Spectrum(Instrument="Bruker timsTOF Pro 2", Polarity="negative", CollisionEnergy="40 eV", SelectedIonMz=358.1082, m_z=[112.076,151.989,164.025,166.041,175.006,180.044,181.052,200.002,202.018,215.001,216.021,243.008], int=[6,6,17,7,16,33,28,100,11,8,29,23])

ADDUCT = [M-H]-
FORMULA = C17H18ClN5O2
SMILES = CC1CN(C(=O)Nc2ccn(-c3ccc(C#N)cc3Cl)n2)CC1CO
